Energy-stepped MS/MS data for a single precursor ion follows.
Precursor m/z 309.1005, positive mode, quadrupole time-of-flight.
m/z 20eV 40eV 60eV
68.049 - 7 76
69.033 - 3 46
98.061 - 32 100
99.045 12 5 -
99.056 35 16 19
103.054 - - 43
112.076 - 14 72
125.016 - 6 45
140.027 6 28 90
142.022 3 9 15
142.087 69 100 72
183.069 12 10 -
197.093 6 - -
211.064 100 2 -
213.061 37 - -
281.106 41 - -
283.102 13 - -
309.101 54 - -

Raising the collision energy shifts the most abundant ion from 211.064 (C10H12ClN2O+) to 98.061 (C5H8NO+).
adduct	[M+H]+
fragments	281.106 C14H18ClN2O2+; 211.064 C10H12ClN2O+; 183.069 C9H12ClN2+; 142.087 C7H12NO2+; 140.027 C7H7ClN+; 125.016 C7H6Cl+; 112.076 C6H10NO+; 99.056 C4H7N2O+
formula	C15H17ClN2O3
smiles	O=C1NCCN(C(=O)C2CCOC2)C1c1ccccc1Cl
